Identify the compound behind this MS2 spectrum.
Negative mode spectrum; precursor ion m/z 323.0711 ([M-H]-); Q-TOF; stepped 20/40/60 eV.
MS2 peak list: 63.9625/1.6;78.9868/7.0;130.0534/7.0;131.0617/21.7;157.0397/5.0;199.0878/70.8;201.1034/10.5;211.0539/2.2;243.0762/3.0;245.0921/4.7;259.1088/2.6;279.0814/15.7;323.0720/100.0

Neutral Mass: 324.0780
Precursor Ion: C14H15N2O5S-
Fragments: 279.0814 C13H15N2O3S-, 201.1034 C12H13N2O-, 199.0878 C12H11N2O-, 131.0617 C8H7N2-, 130.0534 C8H6N2-
Neutral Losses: CO2 (carbon dioxide) to 279.0814
Formula: C14H16N2O5S
Rdbe: 8
Groups: carboxylic acid, amide, aniline nitrogen, sulfonamide, benzene ring
Smiles: CS(=O)(=O)N1CCc2c(NC(=O)C3CC3C(=O)O)cccc21
